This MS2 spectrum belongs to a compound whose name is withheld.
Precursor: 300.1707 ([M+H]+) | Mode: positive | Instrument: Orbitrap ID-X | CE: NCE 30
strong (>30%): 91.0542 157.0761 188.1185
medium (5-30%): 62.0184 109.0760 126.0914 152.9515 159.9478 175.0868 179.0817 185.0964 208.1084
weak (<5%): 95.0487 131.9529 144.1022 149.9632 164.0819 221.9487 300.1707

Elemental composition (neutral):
C17H21N3O2
Proposed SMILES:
CN(Cc1cc(-c2ccccc2)n[nH]1)C(=O)C1(O)CCCC1
